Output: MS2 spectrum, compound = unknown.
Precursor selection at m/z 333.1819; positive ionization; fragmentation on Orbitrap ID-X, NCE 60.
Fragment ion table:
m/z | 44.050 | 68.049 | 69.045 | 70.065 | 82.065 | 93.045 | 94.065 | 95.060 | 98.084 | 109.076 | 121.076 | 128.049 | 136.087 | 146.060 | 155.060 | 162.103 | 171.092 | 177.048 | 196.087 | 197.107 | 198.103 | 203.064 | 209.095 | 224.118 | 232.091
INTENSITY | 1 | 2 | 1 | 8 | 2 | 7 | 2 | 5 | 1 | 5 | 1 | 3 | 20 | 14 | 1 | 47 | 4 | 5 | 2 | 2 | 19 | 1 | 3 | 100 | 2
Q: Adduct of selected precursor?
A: [M+H]+
Q: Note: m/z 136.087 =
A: C7H10N3+
Q: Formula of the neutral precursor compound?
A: C19H20N6
Q: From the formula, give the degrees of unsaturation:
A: 13
Q: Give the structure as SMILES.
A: Cc1nccc(N2CCN(c3cc(-c4ccccc4)ncn3)CC2)n1
